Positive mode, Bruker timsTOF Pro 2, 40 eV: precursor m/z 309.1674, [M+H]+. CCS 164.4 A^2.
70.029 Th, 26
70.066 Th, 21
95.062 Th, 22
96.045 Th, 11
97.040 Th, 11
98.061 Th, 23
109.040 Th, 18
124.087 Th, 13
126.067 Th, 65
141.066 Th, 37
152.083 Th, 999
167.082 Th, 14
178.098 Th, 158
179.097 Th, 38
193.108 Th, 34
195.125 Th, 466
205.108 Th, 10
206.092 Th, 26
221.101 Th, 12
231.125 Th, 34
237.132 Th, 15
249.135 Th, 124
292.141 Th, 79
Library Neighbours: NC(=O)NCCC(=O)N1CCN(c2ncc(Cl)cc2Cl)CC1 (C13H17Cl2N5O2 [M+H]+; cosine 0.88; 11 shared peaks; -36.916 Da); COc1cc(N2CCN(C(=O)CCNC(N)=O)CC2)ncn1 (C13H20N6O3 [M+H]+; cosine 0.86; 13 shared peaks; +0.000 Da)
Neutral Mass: 308.1597
Formula: C13H20N6O3
Fragments: 292.141 C13H18N5O3+, 249.135 C12H17N4O2+, 195.125 C9H15N4O+, 193.108 C9H13N4O+, 178.098 C9H12N3O+, 152.083 C7H10N3O+, 141.066 C6H9N2O2+, 126.067 C5H8N3O+
Smiles: COc1ccnc(N2CCN(C(=O)CCNC(N)=O)CC2)n1
Name: {3-[4-(4-methoxypyrimidin-2-yl)piperazin-1-yl]-3-oxopropyl}urea
